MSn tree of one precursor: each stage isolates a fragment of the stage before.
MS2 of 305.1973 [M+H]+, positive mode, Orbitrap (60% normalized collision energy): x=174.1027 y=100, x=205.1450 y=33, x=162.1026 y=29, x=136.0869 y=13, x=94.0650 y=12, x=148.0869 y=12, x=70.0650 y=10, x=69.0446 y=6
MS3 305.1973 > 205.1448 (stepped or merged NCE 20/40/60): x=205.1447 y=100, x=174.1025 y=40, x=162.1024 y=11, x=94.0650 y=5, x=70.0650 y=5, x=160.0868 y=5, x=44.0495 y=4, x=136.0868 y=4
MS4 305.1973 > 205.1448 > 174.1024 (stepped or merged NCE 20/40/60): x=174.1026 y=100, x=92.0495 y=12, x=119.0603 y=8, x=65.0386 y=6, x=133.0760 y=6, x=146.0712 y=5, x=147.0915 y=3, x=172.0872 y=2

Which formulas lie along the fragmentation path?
C16H25N4O2+ -(C5H8O2)-> C11H17N4+ -(CH5N)-> C10H12N3+
{"formula": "C16H24N4O2", "smiles": "CN(C(=O)OC(C)(C)C)C1CN(c2cc3c(nn2)CCC3)C1"}
